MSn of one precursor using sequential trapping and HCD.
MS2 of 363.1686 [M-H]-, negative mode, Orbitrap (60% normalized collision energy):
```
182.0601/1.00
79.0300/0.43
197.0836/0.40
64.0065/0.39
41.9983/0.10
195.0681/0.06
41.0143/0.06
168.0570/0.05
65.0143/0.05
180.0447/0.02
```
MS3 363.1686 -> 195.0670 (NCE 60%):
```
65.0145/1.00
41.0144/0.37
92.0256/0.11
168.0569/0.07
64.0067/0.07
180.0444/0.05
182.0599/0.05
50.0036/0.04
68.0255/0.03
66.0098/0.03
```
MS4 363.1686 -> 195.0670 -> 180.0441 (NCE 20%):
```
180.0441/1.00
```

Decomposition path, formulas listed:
C18H19N8O- -(C7H12N4O)-> C11H7N4- -(CH3)-> C10H4N4-
Question: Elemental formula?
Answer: C18H20N8O
Question: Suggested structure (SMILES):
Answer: c1(NC(=O)c2nnn(C(C)C)c2C)[nH]nc2c1c(-c1ccccc1)nn2C
